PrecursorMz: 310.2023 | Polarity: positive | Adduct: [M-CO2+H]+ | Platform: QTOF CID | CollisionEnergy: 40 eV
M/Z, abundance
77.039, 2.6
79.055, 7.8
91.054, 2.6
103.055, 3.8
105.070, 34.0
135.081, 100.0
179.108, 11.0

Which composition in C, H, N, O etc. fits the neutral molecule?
C19H23N5O2
Peak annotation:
135.081 C7H9N3+, 79.055 C6H7+
Annotation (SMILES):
Cn1cnnc1CC1(O)CCCN(Cc2cc3ccccc3[nH]c2=O)C1
